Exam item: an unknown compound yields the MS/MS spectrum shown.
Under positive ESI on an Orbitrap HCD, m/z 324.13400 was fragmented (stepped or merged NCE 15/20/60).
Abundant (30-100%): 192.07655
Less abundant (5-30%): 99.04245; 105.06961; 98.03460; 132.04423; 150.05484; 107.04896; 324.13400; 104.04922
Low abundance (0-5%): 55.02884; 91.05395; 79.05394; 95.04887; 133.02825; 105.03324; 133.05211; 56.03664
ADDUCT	[M+H]+
FORMULA	C18H17N3O3
SMILES	O=C(CCc1ccccc1)Nc1nnc(COc2ccccc2)o1
